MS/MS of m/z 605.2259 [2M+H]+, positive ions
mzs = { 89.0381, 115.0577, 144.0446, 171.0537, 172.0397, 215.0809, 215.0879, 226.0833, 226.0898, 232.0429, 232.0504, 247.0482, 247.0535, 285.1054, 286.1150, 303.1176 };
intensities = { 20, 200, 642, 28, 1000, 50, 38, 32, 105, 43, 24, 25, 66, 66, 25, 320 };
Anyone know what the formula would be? C16H18N2O2S. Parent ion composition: C32H37N4O4S2+. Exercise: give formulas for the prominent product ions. 285.1054 C16H17N2OS+; 247.0535 C12H11N2O2S+; 232.0429 C12H10NO2S+; 172.0397 C10H6NO2+; 144.0446 C9H6NO+; 115.0577 C6H11S+. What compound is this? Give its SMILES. c1(=O)[nH]c(C(=O)N2CCSC(C)(C)C2)cc2ccccc12. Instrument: Bruker timsTOF Pro 2. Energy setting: 60 eV. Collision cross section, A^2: 248.6.
